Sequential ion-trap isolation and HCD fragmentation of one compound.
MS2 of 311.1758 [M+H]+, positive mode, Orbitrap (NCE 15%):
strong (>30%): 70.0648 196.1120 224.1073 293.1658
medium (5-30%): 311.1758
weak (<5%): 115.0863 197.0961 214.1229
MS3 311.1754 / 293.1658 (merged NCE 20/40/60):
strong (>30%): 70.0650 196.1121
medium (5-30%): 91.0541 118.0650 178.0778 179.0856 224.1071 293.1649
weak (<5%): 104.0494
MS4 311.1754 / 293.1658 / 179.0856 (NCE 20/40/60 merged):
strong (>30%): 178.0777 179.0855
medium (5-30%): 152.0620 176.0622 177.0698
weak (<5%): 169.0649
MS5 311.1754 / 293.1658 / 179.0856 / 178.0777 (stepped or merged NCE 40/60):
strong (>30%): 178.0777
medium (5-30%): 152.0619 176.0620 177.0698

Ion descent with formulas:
C19H23N2O2+, minus H2O gives C19H21N2O+, minus C5H10N2O gives C14H11+, minus H gives C14H10+
Which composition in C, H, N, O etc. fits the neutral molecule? C19H22N2O2. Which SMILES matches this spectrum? O=C(NC(c1ccccc1)C(O)c1ccccc1)C1CCCN1.
